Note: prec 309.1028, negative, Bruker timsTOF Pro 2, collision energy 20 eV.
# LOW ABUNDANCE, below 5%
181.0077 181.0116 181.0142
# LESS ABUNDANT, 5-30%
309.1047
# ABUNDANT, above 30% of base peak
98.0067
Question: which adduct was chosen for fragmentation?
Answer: [M-H]-
Question: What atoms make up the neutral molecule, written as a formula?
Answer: C13H18N4O3S
Question: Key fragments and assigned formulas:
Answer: 181.0077 C7H5N2O2S-, 98.0067 C4H4NS-
Question: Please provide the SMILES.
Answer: CNC(=O)C1CCCN1C(=O)CNC(=O)c1cc(C)sn1
